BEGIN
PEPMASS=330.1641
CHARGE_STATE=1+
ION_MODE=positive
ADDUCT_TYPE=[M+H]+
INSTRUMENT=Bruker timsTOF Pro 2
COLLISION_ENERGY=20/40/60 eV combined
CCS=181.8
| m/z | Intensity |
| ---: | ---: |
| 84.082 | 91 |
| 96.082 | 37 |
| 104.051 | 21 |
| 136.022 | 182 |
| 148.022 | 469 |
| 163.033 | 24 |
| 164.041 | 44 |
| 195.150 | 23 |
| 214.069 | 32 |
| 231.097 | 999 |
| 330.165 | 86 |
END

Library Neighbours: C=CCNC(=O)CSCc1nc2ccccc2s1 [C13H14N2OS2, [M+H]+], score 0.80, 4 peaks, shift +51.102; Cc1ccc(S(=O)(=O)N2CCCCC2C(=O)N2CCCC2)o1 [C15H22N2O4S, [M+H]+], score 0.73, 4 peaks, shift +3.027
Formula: C18H23N3OS
Precursor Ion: C18H24N3OS+
Smiles: O=C(NCC1CC1)C1(NCc2nc3ccccc3s2)CCCC1
Name: 1-{[(1,3-benzothiazol-2-yl)methyl]amino}-N-(cyclopropylmethyl)cyclopentane-1-carboxamide
